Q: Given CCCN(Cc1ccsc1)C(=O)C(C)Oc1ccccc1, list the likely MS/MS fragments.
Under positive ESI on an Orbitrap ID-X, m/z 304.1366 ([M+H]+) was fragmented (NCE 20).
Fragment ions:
strong (>30%): 72.0803 [C4H10N+], 97.0101 [C5H5S+]. medium (5-30%): 121.0643 [C8H9O+], 304.1368 [C17H22NO2S+]. weak (<5%): 86.0959 [C5H12N+], 111.0258 [C6H7S+], 125.0415 [C7H9S+], 126.0493, 154.0680 [C8H12NS+], 220.1332 [C13H18NO2+].
